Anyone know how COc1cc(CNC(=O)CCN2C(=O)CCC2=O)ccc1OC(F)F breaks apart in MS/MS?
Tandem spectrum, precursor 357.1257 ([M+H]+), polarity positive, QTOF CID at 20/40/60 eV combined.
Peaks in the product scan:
BEGIN PEAKS
94.0417 5
122.0367 12
137.0603 100
154.0503 9
187.0571 83
317.1133 3
357.1250 2
END PEAKS
CCS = 188.6
